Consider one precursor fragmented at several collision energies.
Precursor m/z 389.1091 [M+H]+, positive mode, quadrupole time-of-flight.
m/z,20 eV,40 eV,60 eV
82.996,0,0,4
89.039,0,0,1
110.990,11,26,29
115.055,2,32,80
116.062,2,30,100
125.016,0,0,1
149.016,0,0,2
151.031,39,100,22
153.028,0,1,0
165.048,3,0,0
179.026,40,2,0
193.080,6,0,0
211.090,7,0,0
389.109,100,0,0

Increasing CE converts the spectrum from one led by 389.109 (C20H22ClN2O2S+) to one led by 116.062 (C9H8+).
{"fragments": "179.026 C10H8ClO+, 151.031 C9H8Cl+, 116.062 C9H8+, 115.055 C9H7+, 110.990 C5H3OS+", "formula": "C20H21ClN2O2S", "smiles": "O=C(c1ccsc1)N1CCCN(C(=O)C2(c3cccc(Cl)c3)CC2)CC1", "name": "1-[1-(3-chlorophenyl)cyclopropanecarbonyl]-4-(thiophene-3-carbonyl)-1,4-diazepane"}
